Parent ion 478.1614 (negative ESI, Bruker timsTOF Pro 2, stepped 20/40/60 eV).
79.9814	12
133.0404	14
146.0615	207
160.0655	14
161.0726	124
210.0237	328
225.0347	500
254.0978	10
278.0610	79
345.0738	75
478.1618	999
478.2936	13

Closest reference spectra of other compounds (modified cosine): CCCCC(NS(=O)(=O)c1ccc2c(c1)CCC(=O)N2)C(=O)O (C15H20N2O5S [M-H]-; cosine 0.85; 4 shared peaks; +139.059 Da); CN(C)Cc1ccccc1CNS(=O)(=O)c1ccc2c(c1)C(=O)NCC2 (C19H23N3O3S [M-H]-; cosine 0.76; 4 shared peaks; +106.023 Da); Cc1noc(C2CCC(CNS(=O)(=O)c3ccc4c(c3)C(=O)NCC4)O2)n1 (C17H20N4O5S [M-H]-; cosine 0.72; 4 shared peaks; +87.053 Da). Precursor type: [M-H]-. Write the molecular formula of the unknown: C26H26FN3O3S. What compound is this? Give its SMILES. O=C1CCc2cc(S(=O)(=O)NC3CN(Cc4ccccc4)CC3c3ccc(F)cc3)ccc2N1.
